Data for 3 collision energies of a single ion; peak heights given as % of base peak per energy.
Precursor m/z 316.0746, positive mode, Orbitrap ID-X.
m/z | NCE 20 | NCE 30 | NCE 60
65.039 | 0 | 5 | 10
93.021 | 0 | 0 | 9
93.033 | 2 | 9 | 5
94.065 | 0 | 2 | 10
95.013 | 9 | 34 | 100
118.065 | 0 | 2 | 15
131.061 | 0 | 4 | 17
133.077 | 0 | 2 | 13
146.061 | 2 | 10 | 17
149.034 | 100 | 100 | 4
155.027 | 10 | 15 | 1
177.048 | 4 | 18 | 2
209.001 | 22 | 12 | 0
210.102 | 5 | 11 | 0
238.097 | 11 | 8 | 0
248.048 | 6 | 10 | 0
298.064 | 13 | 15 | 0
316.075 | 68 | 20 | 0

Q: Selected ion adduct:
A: [M+H]+
Q: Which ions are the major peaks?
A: 298.064 C15H12N3O2S+; 209.001 C8H5N2O3S+; 155.027 C6H7N2OS+; 146.061 C9H8NO+; 118.065 C8H8N+
Q: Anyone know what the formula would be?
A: C15H13N3O3S
Q: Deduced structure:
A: Cc1ccccc1NC(=O)CSc1nnc(-c2ccco2)o1
Q: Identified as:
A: 2-{[5-(2-furyl)-1,3,4-oxadiazol-2-yl]sulfanyl}-N-(2-methylphenyl)acetamide
